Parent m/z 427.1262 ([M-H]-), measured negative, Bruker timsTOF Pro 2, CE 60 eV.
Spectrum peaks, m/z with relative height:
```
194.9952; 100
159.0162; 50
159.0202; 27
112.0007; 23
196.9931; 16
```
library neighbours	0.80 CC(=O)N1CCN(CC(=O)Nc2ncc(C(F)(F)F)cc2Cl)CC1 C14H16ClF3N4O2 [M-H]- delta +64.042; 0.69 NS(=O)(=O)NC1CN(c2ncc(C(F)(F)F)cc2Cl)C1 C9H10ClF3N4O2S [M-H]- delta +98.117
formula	C18H20ClF3N6O
fragments	194.9952 C6H3ClF3N2-; 159.0162 C6H2F3N2-
rdbe	10
smiles	C(=O)(NCc1nnc2n1CCC2)C1CCN(c2ncc(C(F)(F)F)cc2Cl)CC1
